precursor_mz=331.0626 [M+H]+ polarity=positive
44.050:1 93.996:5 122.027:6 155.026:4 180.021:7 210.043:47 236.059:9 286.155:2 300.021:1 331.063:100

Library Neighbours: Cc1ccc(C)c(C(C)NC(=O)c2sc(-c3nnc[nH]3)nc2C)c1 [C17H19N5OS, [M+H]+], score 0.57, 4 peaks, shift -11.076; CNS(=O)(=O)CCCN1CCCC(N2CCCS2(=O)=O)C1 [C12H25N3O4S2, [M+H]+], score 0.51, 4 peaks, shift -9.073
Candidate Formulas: C12H15ClN4O3S (0.0 ppm), C10H8F6N4O2 (+0.5 ppm), C9H12F6O6 (+4.6 ppm); 51 CHNOPSFCl formulas within 5 ppm
Formula: C12H15ClN4O3S
Groups: methoxy; sulfonamide; benzene ring; aryl chloride
Smiles: CNS(=O)(=O)CCn1cc(-c2ccc(OC)cc2Cl)nn1
Instrument: Orbitrap ID-X
Collision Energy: NCE 20%
